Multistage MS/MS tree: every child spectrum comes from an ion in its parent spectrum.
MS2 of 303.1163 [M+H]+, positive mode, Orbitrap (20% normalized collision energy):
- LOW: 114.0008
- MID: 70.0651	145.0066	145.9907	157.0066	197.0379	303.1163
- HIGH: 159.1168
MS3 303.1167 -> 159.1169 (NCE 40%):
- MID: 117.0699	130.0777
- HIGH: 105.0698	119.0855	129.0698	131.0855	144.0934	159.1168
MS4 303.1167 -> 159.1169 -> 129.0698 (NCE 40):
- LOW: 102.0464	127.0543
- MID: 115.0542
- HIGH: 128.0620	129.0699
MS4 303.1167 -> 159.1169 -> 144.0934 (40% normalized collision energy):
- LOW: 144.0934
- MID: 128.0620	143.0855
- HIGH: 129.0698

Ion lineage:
C16H19N2O2S+ -(C4H4N2O2S)-> C12H15+ -(C2H6)-> C10H9+
C16H19N2O2S+ -(C4H4N2O2S)-> C12H15+ -(CH3)-> C11H12+
Neutral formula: C16H18N2O2S
Tentative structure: Cc1cccc(C2CCCN2C(=O)c2csc(=O)[nH]2)c1C
Known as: 4-[2-(2,3-dimethylphenyl)pyrrolidine-1-carbonyl]-2,3-dihydro-1,3-thiazol-2-one
